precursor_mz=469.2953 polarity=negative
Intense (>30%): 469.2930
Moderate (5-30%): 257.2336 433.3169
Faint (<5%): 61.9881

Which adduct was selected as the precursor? [M+Cl]-. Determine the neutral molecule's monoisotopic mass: 434.3257. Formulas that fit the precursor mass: C24H42N4O3 (+0.5 ppm), C22H44F2N4S (+1.0 ppm), C23H46O7 (+3.6 ppm); 12 CHNOPSFCl formulas within 5 ppm. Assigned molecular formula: C24H42N4O3. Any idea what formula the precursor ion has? C24H42ClN4O3-. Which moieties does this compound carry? amide, phenol, primary amine, secondary amine, benzene ring, long alkyl chain. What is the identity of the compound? Philanthotoxin-74. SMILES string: c1(O)ccc(CC(NC(=O)CCC)C(=O)NCCCCCCCNCCCCN)cc1. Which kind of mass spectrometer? Orbitrap ID-X. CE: NCE 15/20/60 merged.
